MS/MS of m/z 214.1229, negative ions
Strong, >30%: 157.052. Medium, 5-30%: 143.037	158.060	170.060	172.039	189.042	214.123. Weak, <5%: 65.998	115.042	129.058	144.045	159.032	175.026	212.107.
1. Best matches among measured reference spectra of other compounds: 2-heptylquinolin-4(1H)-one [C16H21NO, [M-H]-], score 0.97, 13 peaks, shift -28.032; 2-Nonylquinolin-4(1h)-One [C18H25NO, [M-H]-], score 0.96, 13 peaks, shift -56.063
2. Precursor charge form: [M-H]-
3. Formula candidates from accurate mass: C9H17F4N (+2.2 ppm), C7H14FN7 (+3.3 ppm), C14H17NO (-3.9 ppm)
4. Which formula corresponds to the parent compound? C14H17NO
5. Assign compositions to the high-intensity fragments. 170.060 C11H8NO-; 158.060 C10H8NO-; 157.052 C10H7NO-; 144.045 C9H6NO-; 143.037 C9H5NO-
6. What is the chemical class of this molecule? Organoheterocyclic compounds / Quinolines and derivatives
7. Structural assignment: O=c1cc(CCCCC)[nH]c2ccccc12
8. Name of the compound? 2-Pentyl-1H-quinolin-4-one
9. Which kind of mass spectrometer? Orbitrap ID-X
10. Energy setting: NCE 60%
